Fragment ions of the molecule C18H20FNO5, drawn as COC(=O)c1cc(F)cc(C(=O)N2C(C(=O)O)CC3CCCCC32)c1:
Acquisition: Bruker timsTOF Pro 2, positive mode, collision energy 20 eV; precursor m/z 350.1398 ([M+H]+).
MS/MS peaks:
      m/z     Abund
-------------------
 107.0861      0.03
 124.1127      0.12
 181.0303      0.38
 198.0568      0.09
 304.1349      1.00
 350.1402      0.29
CCS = 181.2
